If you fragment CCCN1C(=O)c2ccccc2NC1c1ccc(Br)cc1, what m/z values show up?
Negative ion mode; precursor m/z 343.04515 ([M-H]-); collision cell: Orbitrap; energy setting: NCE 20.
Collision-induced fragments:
```text
78.91895[152] <Br->
145.04092[999] <C8H5N2O->
187.08774[156] <C11H11N2O->
```
